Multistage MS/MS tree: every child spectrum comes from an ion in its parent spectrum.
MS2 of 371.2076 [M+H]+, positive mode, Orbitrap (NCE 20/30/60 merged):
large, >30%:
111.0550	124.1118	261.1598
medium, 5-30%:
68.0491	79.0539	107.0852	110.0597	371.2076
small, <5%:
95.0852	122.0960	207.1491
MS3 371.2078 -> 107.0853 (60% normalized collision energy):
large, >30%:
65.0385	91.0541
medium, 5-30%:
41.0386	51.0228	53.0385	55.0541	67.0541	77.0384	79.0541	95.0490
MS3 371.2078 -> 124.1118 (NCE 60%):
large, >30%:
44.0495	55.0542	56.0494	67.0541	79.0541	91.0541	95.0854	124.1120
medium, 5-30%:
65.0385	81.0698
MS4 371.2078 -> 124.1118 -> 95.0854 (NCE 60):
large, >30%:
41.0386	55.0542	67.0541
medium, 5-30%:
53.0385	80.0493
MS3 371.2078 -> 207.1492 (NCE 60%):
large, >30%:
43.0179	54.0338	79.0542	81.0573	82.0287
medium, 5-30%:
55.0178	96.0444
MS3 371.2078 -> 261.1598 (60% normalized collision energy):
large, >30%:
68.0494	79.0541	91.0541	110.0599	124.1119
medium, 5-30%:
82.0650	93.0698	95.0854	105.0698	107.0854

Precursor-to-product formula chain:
C20H27N4O3+ -(C12H16N4O3)-> C8H11+
C20H27N4O3+ -(C12H13N3O3)-> C8H14N+ -(CH3N)-> C7H11+
C20H27N4O3+ -(C8H8N2O2)-> C12H19N2O+
C20H27N4O3+ -(C5H6N2O)-> C15H21N2O2+
1. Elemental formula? C20H26N4O3
2. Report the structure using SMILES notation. O(CC12CCCC1CN(C(=O)Cc1c(C)noc1C)C2)c1ncc(C)cn1
